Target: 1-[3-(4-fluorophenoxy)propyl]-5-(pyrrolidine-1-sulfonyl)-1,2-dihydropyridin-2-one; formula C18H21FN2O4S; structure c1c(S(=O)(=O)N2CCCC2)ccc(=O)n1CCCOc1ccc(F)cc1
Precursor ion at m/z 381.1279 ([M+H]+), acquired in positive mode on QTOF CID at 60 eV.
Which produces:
strong (>30%): 80.0497 124.0398 134.0608 135.0684 152.0712
medium (5-30%): 70.0653 77.0385 78.0339 95.0295 96.0448 97.0453 106.0657 107.0608 108.0446 120.0448 177.1031
CCS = 191.4
